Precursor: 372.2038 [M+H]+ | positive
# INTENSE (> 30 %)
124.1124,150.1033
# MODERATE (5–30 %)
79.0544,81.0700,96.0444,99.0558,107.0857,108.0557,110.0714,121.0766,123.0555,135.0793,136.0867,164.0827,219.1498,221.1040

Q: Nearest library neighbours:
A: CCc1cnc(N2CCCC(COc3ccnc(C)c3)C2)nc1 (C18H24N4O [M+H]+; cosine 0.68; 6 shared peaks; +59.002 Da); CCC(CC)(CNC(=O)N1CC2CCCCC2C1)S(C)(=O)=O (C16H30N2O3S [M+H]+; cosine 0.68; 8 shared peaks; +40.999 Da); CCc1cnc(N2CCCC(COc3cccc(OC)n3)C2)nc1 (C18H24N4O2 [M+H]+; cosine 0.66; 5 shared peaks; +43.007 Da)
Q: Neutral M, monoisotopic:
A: 371.1957
Q: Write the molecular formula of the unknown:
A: C19H25N5O3
Q: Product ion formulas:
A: 150.1033 C8H12N3+, 124.1124 C8H14N+, 108.0557 C5H6N3+
Q: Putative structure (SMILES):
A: Cn1nccc1N1CCCC(N2C(=O)C3CC4CCCCC4N3C2=O)C1=O
Q: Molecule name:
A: 2-[1-(1-methyl-1H-pyrazol-5-yl)-2-oxopiperidin-3-yl]-decahydro-1H-imidazo[1,5-a]indole-1,3-dione
Q: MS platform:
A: Bruker timsTOF Pro 2
Q: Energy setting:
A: 60 eV
Q: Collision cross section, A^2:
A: 192.6
